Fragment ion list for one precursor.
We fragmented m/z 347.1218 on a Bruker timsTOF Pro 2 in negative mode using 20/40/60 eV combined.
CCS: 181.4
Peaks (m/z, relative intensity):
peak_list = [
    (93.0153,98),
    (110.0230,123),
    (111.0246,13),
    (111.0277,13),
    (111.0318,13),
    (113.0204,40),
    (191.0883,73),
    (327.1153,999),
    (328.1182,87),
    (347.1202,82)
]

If [M-H]- is correct, the neutral compound is 347.1218 + 1.0073 = 348.1291 Da.
Elemental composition C18H18F2N2O3 (+1.5 ppm, RDBE 10), picked from 84 formulas within 10 ppm.
My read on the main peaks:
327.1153 C18H16FN2O3-, loss of hydrogen fluoride (FH)
113.0204 C6H3F2-, loss of C12H14N2O3
110.0230 C5H4NO2-, loss of C13H13F2NO
Fragments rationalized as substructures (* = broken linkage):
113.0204 *c1ccc(F)cc1F
110.0230 *c1ccc(C(N)=O)o1
Solution: N2-[1-(2,4-difluorophenyl)cyclohexyl]furan-2,5-dicarboxamide (C18H18F2N2O3), SMILES c1c(F)ccc(C2(NC(=O)c3ccc(C(N)=O)o3)CCCCC2)c1F.
